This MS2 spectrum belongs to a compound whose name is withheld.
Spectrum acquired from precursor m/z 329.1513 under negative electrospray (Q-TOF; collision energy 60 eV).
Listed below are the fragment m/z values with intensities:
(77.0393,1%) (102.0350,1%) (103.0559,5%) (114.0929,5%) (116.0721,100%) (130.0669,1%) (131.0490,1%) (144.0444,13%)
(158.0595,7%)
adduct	[M-H]-
neutral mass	330.1580
precursor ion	C18H21N2O4-
fragments	144.0444 C9H6NO-, 116.0721 C5H10NO2-, 114.0929 C6H12NO-
formula	C18H22N2O4
rdbe	9
groups	carboxylic acid; amide; benzene ring
smiles	c1(CCCC(=O)NC(C(=O)O)C(C)C)ncc(-c2ccccc2)o1
